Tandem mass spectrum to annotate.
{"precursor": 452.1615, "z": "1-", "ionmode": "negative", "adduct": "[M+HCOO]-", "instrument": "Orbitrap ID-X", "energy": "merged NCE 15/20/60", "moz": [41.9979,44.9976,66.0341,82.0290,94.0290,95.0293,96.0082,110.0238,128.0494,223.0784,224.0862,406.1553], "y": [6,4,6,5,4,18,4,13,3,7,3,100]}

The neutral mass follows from [M+HCOO]- as 452.1615 - 44.9982 = 407.1633 Da.
Got 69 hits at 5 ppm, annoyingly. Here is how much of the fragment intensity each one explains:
C21H24F3N3S -2.5 ppm, 100%
C15H23F6N3O3 -2.6 ppm, 92%
C16H30N3O5PS -2.7 ppm, 89%
C23H22FN3O3 -3.0 ppm, 100%
NOTE: C23H22FN3O3 and C21H24F3N3S tie on coverage -> reporting C23H22FN3O3 (-3.0 ppm, RDBE 14)
Peak-by-peak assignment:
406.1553 C23H21FN3O3-, loss of formic acid from the adduct (CH2O2)
128.0494 C9H6N-, loss of C15H17FN2O5
110.0238 C5H4NO2-, loss of C19H19FN2O3
96.0082 C4H2NO2-, loss of C20H21FN2O3
95.0293 C6H4F-, loss of C18H19N3O5
94.0290 C5H4NO-, loss of C19H19FN2O4
82.0290 C4H4NO-, loss of C20H19FN2O4
66.0341 C4H4N-, loss of C20H19FN2O5
41.9979 CNO-, loss of C23H23FN2O4; cyanate
Give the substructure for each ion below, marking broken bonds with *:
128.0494 *C(*)c1c[nH]c2ccccc12
110.0238 *Cc1cc(OC)no1
96.0082 *c1cc(OC)no1
95.0293 *c1ccc(F)cc1
Verdict: C(Cc1cc(OC)no1)C(=O)NCC(c1ccc(F)cc1)c1c[nH]c2ccccc12 (formula C23H22FN3O3).
